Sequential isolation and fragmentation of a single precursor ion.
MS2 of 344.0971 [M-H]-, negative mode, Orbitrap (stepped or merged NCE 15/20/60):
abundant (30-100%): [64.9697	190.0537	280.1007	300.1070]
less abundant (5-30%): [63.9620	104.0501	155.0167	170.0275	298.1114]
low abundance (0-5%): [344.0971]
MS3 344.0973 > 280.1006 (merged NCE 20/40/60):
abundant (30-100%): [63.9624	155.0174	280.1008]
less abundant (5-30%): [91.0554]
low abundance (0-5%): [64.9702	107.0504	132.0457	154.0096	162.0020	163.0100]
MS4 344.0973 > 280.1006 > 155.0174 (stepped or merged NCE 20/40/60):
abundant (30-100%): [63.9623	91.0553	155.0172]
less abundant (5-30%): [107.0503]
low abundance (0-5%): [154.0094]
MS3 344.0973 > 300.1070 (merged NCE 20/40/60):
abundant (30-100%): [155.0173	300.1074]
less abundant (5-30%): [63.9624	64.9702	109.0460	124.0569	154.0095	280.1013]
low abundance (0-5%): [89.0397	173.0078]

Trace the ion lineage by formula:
C15H19FNO5S- -(CHFO2)-> C14H18NO3S- -(C7H11NO)-> C7H7O2S-
C15H19FNO5S- -(CO2)-> C14H19FNO3S-
Molecular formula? C15H20FNO5S. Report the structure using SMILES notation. Cc1cc(C(=O)O)c(F)c(S(=O)(=O)NCC2CCOCC2C)c1.
